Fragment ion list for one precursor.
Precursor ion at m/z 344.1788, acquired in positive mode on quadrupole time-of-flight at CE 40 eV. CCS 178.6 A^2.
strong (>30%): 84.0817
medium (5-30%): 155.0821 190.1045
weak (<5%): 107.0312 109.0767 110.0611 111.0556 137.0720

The [M+H]+ assignment implies a neutral mass of 344.1788 - 1.0073 = 343.1715 Da.
Only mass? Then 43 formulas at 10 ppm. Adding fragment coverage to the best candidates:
C11H21N9O4 -0.4 ppm, 100%
C16H23F2N3O3 +2.3 ppm, 100%
C12H22FN9S +3.6 ppm, 100%
C11H21N9O4 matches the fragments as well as C16H23F2N3O3; still, the formula is C16H23F2N3O3 (+2.3 ppm, RDBE 6).
Proposed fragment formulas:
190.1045 C9H14F2NO+, loss of C7H10N2O2
84.0817 C5H10N+, loss of C11H14F2N2O3; tetrahydropyridinium (piperidine type)
The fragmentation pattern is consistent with CC(F)(F)CC(=O)N1CCCCC1c1nnc(C2CCOCC2)o1, formula C16H23F2N3O3.
